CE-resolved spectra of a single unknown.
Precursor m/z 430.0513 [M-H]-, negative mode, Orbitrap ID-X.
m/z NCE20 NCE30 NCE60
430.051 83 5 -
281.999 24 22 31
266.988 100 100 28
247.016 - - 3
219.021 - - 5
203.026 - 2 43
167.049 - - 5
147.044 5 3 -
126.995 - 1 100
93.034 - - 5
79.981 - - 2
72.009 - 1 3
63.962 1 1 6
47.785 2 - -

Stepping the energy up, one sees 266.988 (C12H8ClO3S-) lose its lead to 126.995 (C6H4ClO-).
MS2 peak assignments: 281.999 C12H9ClNO3S-, 266.988 C12H8ClO3S-, 203.026 C12H8ClO-, 126.995 C6H4ClO-
Which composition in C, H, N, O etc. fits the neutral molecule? C21H18ClNO5S
Q: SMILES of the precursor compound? O=C(O)C(Cc1ccccc1)NS(=O)(=O)c1ccc(Oc2ccccc2Cl)cc1
